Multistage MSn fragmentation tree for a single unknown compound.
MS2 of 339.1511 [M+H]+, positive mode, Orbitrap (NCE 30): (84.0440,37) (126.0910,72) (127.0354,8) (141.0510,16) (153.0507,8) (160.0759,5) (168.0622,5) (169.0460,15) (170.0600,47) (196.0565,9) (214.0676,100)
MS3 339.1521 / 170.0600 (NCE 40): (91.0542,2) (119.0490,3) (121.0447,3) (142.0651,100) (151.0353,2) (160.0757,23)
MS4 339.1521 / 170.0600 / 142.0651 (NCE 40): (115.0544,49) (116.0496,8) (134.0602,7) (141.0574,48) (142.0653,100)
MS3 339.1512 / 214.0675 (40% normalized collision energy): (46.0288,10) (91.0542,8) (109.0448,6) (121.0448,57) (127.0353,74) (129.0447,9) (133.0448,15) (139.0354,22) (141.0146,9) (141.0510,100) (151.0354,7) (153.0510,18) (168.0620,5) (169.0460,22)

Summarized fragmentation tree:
C17H21F2N2O3+, minus C7H11NO gives C10H10F2NO2+
What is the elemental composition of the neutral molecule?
C17H20F2N2O3
Candidate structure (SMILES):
CC(C)N1C(=O)CCC1C(=O)NC1(c2c(F)cccc2F)COC1
